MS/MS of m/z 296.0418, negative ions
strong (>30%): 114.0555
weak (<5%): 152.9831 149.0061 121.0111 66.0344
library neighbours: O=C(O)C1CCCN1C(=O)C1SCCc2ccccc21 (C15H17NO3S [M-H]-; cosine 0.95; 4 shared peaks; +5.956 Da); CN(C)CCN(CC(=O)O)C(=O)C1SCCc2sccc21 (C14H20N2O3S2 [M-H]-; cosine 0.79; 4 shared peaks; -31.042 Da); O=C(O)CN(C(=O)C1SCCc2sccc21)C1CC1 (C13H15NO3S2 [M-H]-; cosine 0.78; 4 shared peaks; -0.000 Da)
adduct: [M-H]-
formula: C13H15NO3S2
fragments: 114.0555 C5H8NO2-
groups: carboxylic acid, amide, thioether, pyrrolidine, thiophene
smiles: O=C(O)C1CCCN1C(=O)C1SCCc2sccc21
instrument: Orbitrap ID-X
collision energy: 60% (normalized)
